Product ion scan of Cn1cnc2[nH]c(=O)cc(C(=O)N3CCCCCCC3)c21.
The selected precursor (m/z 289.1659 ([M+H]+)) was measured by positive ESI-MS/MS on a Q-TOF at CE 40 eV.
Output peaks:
   ProductMz            I   annotation
     81.0448           31
    107.0243           32
    112.1123           85      C7H14N+
    120.0563           55      C6H6N3+
    122.0719           26      C6H8N3+
    132.0561           87      C7H6N3+
    140.1072           25     C8H14NO+
    148.0510          295     C7H6N3O+
    150.0666          234     C7H8N3O+
    163.0744           28
    175.0619           24     C8H7N4O+
    176.0463          289    C8H6N3O2+
    178.0617          284    C8H8N3O2+
    205.0728           24    C9H9N4O2+
    289.1663          999  C15H21N4O2+
CCS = 168.5
